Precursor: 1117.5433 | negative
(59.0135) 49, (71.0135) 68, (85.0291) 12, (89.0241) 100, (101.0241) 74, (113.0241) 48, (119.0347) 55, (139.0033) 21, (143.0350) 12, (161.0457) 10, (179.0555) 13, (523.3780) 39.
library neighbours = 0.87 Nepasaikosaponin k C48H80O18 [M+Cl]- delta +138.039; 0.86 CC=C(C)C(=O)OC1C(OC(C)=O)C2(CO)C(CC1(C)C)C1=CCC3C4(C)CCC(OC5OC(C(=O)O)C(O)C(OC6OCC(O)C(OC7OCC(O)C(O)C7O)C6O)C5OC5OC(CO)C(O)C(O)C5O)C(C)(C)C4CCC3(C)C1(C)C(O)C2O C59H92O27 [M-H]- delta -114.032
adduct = [M-H]-
neutral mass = 1118.5509
formula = C54H86O24
fragments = 119.0347 C4H7O4-, 101.0241 C4H5O3-, 89.0241 C3H5O3-, 71.0135 C3H3O2-, 59.0135 C2H3O2-
class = Prenol lipids / Terpene glycosides
np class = Terpenoids / Triterpenoids
smiles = CC1(C)CCC2(C(=O)OC3OC(CO)C(O)C(O)C3O)CCC3(C)C(=CCC4C5(C)CCC(OC6OC(C(=O)O)C(OC7OC(CO)C(O)C(O)C7O)C(O)C6OC6OC(CO)C(O)C(O)C6O)C(C)(C)C5CCC43C)C2C1
reported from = Polyscias fruticosa
instrument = Orbitrap ID-X
collision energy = stepped or merged NCE 20/30/60
